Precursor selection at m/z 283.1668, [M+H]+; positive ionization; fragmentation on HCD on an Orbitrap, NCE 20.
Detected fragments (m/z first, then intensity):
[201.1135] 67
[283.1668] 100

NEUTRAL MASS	282.1593
FORMULA	C15H18N6
FRAGMENTS	201.1135 C11H13N4+
GROUPS	piperidine; pyrazole; pyrimidine
SMILES	Cc1cnn(C2CCCN(c3ncnc4[nH]ccc34)C2)c1
